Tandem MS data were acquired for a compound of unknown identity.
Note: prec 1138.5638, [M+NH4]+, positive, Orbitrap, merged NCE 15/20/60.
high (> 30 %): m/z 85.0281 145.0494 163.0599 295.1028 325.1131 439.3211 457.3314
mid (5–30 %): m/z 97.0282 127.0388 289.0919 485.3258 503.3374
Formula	C53H84O25
Class	Terpene glycosides
Smiles	C12CC=C3C4CC(C)(C)CCC4(C(=O)OC4OC(COC5OC(CO)C(O)C(O)C5O)C(O)C(OC5OC(CO)C(O)C(O)C5O)C4O)C(O)CC3(C)C1(C)CCC1C2(C)CCC(OC2OCC(O)C(O)C2O)C1(C)C(=O)O
Name	Saponarioside G
